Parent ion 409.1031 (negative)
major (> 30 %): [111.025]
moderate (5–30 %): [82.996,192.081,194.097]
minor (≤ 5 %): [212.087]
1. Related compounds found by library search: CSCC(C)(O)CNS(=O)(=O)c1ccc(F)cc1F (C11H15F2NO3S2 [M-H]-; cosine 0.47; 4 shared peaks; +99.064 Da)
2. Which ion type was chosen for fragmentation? [M-H]-
3. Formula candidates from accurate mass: C11H24F2N4O6S2 (-0.4 ppm), C16H24ClF5O2S (-0.5 ppm), C22H19FN2O3S (+0.8 ppm), C14H20F6N2O3S (+1.2 ppm); 111 CHNOPSFCl formulas within 5 ppm
4. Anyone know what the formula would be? C22H19FN2O3S
5. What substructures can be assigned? amide, benzene ring, thiophene, aryl fluoride
6. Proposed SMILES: c1cc(NC(=O)COc2ccccc2F)cc2c1CCN(C(=O)c1cccs1)C2
7. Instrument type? Orbitrap ID-X
8. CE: 60% (normalized)
